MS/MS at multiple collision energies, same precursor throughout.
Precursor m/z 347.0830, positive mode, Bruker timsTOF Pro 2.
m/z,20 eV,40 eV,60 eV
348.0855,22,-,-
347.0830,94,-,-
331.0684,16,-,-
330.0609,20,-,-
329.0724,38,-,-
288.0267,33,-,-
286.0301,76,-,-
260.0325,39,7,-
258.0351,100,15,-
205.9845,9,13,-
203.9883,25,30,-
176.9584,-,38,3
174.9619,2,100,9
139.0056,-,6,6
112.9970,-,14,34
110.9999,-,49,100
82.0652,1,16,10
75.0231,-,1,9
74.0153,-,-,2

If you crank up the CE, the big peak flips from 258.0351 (C11H13ClNO2S+) to 110.9999 (C6H4Cl+).
What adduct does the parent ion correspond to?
[M+H]+
Note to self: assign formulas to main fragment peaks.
329.0724 C14H18ClN2O3S+, 286.0301 C12H13ClNO3S+, 258.0351 C11H13ClNO2S+, 203.9883 C7H7ClNO2S+, 174.9619 C6H4ClO2S+, 110.9999 C6H4Cl+, 82.0652 C5H8N+
Empirical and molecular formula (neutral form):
C14H19ClN2O4S
Suggested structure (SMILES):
O=C(NCCO)C1CCN(S(=O)(=O)c2ccc(Cl)cc2)CC1
